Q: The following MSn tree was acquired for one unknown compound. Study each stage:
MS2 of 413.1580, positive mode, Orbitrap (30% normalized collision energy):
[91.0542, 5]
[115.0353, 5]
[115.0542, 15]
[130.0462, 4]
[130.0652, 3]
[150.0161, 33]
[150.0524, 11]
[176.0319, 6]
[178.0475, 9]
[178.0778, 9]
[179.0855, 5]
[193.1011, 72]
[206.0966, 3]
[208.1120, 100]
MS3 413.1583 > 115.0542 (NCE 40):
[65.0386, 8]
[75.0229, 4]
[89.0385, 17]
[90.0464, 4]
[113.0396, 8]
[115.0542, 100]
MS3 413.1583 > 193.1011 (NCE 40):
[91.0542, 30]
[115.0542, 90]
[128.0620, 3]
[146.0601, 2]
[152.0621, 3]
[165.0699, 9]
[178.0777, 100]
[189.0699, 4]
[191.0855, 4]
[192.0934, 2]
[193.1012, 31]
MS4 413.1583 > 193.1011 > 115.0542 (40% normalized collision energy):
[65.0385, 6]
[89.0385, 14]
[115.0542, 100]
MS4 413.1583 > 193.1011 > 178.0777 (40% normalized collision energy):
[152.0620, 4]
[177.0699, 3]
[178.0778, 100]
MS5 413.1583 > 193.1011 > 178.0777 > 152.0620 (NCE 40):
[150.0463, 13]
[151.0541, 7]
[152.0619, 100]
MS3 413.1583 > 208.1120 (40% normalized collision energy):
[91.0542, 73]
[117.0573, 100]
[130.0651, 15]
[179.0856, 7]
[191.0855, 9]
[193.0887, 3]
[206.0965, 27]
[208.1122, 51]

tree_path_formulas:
C22H20F3N4O+ -(C13H13F3N4O)-> C9H7+
C22H20F3N4O+ -(C7H7F3N4O)-> C15H13+ -(C6H6)-> C9H7+
C22H20F3N4O+ -(C7H7F3N4O)-> C15H13+ -(CH3)-> C14H10+ -(C2H2)-> C12H8+
C22H20F3N4O+ -(C7H6F3N3O)-> C15H14N+
1. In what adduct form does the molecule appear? [M+H]+
2. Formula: C22H19F3N4O
3. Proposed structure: O=C(c1nnn(C2CC2)c1C(F)(F)F)N1Cc2ccccc2C(c2ccccc2)C1
